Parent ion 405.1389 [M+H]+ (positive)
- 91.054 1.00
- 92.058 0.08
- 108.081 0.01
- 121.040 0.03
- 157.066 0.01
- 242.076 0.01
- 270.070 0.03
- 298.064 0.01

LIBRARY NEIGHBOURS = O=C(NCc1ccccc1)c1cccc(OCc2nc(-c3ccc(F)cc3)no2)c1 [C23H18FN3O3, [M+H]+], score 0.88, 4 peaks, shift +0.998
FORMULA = C22H20N4O2S
PRECURSOR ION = C22H21N4O2S+
DIAGNOSTIC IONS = 91.054 = benzyl/tropylium
RDBE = 15
SMILES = CN(C(=O)CSc1nnc(-c2ccco2)n1Cc1ccccc1)c1ccccc1
NAME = 2-{[4-benzyl-5-(furan-2-yl)-4H-1,2,4-triazol-3-yl]sulfanyl}-N-methyl-N-phenylacetamide
INSTRUMENT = Bruker timsTOF Pro 2
COLLISION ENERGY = 40 eV
CCS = 196.1
